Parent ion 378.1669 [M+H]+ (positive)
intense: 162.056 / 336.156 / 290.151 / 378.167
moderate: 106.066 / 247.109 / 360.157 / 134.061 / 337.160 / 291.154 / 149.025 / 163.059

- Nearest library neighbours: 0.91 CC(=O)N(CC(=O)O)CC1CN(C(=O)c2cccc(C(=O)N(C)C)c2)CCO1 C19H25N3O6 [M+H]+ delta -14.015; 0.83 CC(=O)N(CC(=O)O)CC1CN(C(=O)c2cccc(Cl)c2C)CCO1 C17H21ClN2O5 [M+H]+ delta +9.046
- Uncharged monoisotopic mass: 377.1587
- From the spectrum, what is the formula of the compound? C18H23N3O6
- Give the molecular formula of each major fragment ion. 360.157 C18H22N3O5+, 336.156 C16H22N3O5+, 290.151 C15H20N3O3+, 247.109 C13H15N2O3+, 162.056 C9H8NO2+, 134.061 C8H8NO+, 106.066 C7H8N+
- Structure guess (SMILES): CNC(=O)c1cccc(C(=O)N2CCOC(CN(CC(=O)O)C(C)=O)C2)c1
- Instrument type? Bruker timsTOF Pro 2
- Which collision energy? stepped 20/40/60 eV
- Collision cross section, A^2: 185.2
